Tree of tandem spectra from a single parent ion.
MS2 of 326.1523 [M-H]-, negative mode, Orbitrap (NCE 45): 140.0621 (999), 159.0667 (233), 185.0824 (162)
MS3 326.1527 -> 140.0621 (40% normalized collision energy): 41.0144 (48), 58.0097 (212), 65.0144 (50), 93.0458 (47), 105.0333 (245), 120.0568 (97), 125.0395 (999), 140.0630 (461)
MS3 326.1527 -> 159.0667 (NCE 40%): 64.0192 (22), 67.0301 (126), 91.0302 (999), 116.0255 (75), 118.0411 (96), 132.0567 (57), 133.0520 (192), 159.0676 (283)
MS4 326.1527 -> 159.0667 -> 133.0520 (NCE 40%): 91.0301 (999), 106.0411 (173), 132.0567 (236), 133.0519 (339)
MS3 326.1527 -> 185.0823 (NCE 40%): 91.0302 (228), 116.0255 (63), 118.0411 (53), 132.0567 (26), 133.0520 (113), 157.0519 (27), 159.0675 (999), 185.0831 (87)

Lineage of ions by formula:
C16H17FN7- -(C10H10N4)-> C6H7FN3-
C16H17FN7- -(C8H10FN3)-> C8H7N4- -(C2H2)-> C6H5N4-
C16H17FN7- -(C6H8FN3)-> C10H9N4-
1. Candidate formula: C16H18FN7
2. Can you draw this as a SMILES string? CCc1ncnc(N2CCN(c3ncnc4cc[nH]c34)CC2)c1F
